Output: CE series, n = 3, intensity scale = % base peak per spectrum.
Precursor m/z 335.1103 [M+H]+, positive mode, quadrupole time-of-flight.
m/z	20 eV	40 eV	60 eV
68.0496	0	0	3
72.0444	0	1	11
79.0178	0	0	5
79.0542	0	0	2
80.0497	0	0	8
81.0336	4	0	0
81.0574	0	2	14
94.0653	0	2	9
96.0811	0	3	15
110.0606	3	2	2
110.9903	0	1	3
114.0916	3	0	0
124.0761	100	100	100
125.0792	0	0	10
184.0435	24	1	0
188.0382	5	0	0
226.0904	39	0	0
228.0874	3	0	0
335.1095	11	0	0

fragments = 226.0904 C11H16NO2S+, 184.0435 C8H10NO2S+, 96.0811 C6H10N+, 81.0574 C5H7N+, 72.0444 C3H6NO+
formula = C13H22N2O4S2
smiles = CC(C)N(C)C(=O)CSCc1ccc(S(=O)(=O)N(C)C)o1
name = 2-({[5-(dimethylsulfamoyl)furan-2-yl]methyl}sulfanyl)-N-methyl-N-(propan-2-yl)acetamide
